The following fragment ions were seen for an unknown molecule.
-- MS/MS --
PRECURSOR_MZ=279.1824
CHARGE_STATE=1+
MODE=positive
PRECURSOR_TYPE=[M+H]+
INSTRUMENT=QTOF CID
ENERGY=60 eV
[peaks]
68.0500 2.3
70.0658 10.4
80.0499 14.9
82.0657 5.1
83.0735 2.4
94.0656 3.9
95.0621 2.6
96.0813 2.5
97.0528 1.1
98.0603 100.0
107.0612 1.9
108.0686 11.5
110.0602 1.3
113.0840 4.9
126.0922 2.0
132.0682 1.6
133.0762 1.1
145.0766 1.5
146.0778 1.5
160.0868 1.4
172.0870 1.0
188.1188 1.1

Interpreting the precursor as [M+H]+ gives M = 279.1824 - 1.0073, i.e. 278.1751 Da.
10 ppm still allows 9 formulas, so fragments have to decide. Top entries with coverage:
C12H27N2O3P -2.9 ppm, 78%
C14H22N4O2 +3.0 ppm, 99%
C9H20F2N8 -10.0 ppm, 96%
Only C14H22N4O2 explains m/z 126.0922, assigning it to C7H12NO+; C9H20F2N8 does not.
Fragment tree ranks C14H22N4O2 first (+3.0 ppm, RDBE 6).
Given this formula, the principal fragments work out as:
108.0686 C6H8N2+, loss of C8H15N2O2
98.0603 C5H8NO+, loss of C9H15N3O
82.0657 C5H8N+, loss of C9H15N3O2
80.0499 C5H6N+, loss of C9H17N3O2
70.0658 C4H8N+, loss of C10H15N3O2; pyrrolinium (proline/pyrrolidine immonium)
Assign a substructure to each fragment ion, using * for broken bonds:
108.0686 *Cc1cc(C)ncn1
Structure: CNC(=O)C1(COC)CCCN1Cc1cc(C)ncn1 (C14H22N4O2).
